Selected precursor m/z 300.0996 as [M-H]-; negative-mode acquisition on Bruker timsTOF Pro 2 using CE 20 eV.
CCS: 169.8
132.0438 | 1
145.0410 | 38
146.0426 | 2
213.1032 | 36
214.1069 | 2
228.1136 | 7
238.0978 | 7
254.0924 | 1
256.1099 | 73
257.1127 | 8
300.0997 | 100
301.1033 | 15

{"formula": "C15H15N3O4", "smiles": "C1CCCC(C(=O)O)N1C(=O)c1n[nH]c(=O)c2ccccc12"}
